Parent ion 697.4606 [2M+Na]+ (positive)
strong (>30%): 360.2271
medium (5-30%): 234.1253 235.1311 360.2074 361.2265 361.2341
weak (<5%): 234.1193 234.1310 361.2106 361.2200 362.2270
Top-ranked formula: C18H31N3O3. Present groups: amide. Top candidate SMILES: CC(=O)NCC(=O)NCC1CCC(CNC(=O)C2(C)CCC2)CC1. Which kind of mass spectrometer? Bruker timsTOF Pro 2. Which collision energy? 20/40/60 eV combined. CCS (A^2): 262.6.
